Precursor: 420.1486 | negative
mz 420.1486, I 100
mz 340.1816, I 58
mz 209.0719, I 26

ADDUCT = [M+Cl]-
CANDIDATE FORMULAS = C17H28F4NO2P (-0.5 ppm), C13H28FN5O5S (-0.8 ppm), C19H26F3N3S (-2.0 ppm), C21H24FN3O3 (-2.5 ppm); 42 CHNOPSFCl formulas within 5 ppm
FORMULA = C21H24FN3O3
RDBE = 11
GROUPS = urea, carbamate, benzene ring, aryl fluoride
SMILES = CC(C)(C)c1ccc(NC(=O)NCC2CN(c3ccc(F)cc3)C(=O)O2)cc1
INSTRUMENT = Orbitrap ID-X
COLLISION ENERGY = 20% (normalized)
